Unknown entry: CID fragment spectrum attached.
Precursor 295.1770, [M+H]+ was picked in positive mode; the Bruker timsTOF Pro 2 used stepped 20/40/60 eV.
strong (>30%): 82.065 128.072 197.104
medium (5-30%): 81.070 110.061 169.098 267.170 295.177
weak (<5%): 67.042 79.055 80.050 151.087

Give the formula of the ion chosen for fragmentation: C14H23N4O3+. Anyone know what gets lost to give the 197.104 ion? C6H10O. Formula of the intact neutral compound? C14H22N4O3. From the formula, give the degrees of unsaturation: 6. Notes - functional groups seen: carboxylic acid; amide. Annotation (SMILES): CC(C)CCC(=O)NC1CC(C(=O)O)CC1n1ccnn1.
